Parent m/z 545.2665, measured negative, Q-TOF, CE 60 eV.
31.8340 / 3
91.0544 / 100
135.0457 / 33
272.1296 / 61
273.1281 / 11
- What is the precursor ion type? [2M-H]-
- what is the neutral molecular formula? C16H19NO3
- What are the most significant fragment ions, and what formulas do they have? 272.1296 C16H18NO3-; 135.0457 C8H7O2-; 91.0544 C7H7-
- double_bond_equivalents: 8
- Proposed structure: O=C(Cc1cccc(C(=O)O)c1)NCC1(C2CC2)CC1
